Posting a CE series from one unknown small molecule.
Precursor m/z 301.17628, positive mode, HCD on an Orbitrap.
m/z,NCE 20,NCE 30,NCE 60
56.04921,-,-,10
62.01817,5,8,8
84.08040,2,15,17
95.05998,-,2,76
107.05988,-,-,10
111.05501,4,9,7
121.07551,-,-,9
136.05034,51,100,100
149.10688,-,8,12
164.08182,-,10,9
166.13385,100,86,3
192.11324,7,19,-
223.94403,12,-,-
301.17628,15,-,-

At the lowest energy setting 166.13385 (C9H16N3+) is the base peak; at the highest, 136.05034 (C6H6N3O+) is.
- Precursor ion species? [M+H]+
- Formula: C15H20N6O
- Deduced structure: Cc1nccc(NC(=O)N2CCC(c3cnn(C)c3)CC2)n1
